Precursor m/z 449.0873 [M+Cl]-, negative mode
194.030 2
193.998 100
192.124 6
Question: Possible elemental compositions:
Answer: C17H18ClF3N6O (-0.9 ppm), C20H19F5N2S (-2.4 ppm), C19H27Cl2F3S (+4.0 ppm); 113 CHNOPSFCl formulas within 5 ppm
Question: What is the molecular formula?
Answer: C17H18ClF3N6O
Question: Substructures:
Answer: tertiary amine; urea; benzene ring; piperazine; pyrimidine; trifluoromethyl; aryl chloride
Question: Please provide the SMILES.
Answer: CN1CCN(c2ncc(NC(=O)Nc3ccc(Cl)c(C(F)(F)F)c3)cn2)CC1
Question: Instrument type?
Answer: Orbitrap ID-X
Question: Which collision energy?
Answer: NCE 60
